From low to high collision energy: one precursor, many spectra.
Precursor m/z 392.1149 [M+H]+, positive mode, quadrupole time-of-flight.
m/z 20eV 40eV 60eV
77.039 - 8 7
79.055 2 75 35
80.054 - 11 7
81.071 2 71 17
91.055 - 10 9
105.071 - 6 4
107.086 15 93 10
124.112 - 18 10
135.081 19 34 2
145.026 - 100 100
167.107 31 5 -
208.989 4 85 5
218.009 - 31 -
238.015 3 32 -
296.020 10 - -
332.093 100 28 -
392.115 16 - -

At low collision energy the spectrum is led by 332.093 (C15H17F3NO2S+); at high energy, 145.026 (C7H4F3+) takes over.
1. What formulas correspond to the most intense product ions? 332.093 C15H17F3NO2S+, 296.020 C10H9F3NO4S+, 238.015 C8H7F3NO2S+, 208.989 C7H4F3O2S+, 167.107 C10H15O2+, 145.026 C7H4F3+, 135.081 C9H11O+, 124.112 C8H14N+
2. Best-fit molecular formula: C17H20F3NO4S
3. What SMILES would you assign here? COC(=O)C1CC2CCCCC2N1S(=O)(=O)c1ccccc1C(F)(F)F
